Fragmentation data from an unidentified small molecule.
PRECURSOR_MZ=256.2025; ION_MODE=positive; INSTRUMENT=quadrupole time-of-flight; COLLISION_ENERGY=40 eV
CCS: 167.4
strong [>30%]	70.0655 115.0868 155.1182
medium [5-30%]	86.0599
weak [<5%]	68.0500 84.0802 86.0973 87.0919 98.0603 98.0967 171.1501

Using [M+H]+, the arithmetic 256.2025 - 1.0073 gives 255.1952 Da for M.
The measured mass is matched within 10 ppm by C13H25N3O2 alone (+2.1 ppm, RDBE 3).
My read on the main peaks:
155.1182 C8H15N2O+, loss of C5H11NO
115.0868 C5H11N2O+, loss of C8H15NO
98.0603 C5H8NO+, loss of C8H18N2O
87.0919 C4H11N2+, loss of C9H15NO2
86.0599 C4H8NO+, loss of C9H18N2O
84.0802 C5H10N+, loss of C8H16N2O2
70.0655 C4H8N+, loss of C9H18N2O2
Structural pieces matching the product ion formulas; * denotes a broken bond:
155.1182 *CN(CC)CC(=O)NC1CC1
98.0603 *CC(=O)NC1CC1
86.0599 *C(=O)NC1CC1
70.0655 *NC(C)(C)C
Solution: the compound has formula C13H25N3O2 and SMILES CCN(CC(=O)NC1CC1)CC(=O)NC(C)(C)C.
